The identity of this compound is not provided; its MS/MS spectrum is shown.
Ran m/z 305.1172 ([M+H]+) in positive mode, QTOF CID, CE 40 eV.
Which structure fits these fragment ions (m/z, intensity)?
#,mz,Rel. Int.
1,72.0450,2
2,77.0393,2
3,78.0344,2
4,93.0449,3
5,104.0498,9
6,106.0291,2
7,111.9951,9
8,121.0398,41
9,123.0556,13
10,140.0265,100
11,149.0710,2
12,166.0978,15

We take [M+H]+, so the intact neutral weighs 305.1172 - 1.0073 = 304.1099 Da.
Mass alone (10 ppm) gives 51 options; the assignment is C15H17ClN4O, error +2.7 ppm, RDBE 9.
Major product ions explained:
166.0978 C8H12N3O+, loss of C7H6ClN
140.0265 C7H7ClN+, loss of C8H11N3O
123.0556 C6H7N2O+, loss of C9H11ClN2
121.0398 C6H5N2O+, loss of C9H13ClN2
111.9951 C5H3ClN+, loss of C10H15N3O
104.0498 C7H6N+, loss of C8H12ClN3O
93.0449 C5H5N2+, loss of C10H13ClN2O
Spectrum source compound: CC(Nc1ccc(C(=O)N(C)C)cn1)c1ccc(Cl)cn1, C15H17ClN4O.
